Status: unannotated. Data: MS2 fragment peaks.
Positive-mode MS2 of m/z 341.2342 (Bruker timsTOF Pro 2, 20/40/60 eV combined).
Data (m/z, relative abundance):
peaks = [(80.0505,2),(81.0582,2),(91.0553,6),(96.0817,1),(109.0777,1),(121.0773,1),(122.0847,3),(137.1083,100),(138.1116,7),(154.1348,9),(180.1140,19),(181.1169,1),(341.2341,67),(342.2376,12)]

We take [M+H]+, so the intact neutral weighs 341.2342 - 1.0073 = 340.2269 Da.
formula_candidates=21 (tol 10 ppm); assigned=C20H28N4O; error=+1.8 ppm; rdbe=9
Fragment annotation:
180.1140 C9H14N3O+, loss of C11H15N
154.1348 C8H16N3+, loss of C12H13NO
137.1083 C8H13N2+, loss of C12H16N2O
91.0553 C7H7+, loss of C13H22N4O; benzyl/tropylium
Fragment-to-structure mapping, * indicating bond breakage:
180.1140 *C(=O)NCCc1c(C)nn(C)c1C
154.1348 *NCCc1c(C)nn(C)c1C
137.1083 *CCc1c(C)nn(C)c1C
91.0553 *C(*)c1ccccc1
What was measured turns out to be Cc1nn(C)c(C)c1CCNC(=O)NCC1CC(c2ccccc2)C1, i.e. C20H28N4O.
